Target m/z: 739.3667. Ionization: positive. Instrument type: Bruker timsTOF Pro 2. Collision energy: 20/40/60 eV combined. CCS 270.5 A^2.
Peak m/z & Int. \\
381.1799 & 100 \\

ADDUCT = [2M+Na]+
NEUTRAL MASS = 358.1893
FORMULA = C20H26N2O4
